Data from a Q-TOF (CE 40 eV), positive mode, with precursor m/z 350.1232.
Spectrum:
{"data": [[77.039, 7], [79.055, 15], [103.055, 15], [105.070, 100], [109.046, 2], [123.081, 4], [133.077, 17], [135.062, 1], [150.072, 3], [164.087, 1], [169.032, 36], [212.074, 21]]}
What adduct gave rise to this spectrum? [M+H]+. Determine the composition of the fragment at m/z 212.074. C10H14NO2S+. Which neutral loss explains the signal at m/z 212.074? C8H7FO. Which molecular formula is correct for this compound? C18H20FNO3S. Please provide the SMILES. CCc1ccc(S(=O)(=O)N2CCOCC2c2cccc(F)c2)cc1.
